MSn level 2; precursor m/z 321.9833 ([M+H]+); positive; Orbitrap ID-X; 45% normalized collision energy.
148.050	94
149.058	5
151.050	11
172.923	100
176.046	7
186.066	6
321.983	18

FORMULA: C12H8BrN3O3
NAME: 5-bromo-N-(2-oxo-1,3-dihydrobenzimidazol-5-yl)furan-2-carboxamide
SMILES: c1(=O)[nH]c2ccc(NC(=O)c3ccc(Br)o3)cc2[nH]1
